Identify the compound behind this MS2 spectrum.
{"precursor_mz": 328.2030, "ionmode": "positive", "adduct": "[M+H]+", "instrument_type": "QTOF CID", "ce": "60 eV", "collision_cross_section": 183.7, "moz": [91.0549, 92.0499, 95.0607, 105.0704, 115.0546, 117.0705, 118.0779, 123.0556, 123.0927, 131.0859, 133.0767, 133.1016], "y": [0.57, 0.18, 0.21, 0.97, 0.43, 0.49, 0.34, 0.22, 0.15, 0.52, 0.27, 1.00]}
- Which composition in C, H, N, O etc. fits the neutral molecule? C19H25N3O2
- Elucidated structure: Cc1cc(C)cc(C(C)NC(=O)c2cn(C)nc2C2CCOC2)c1
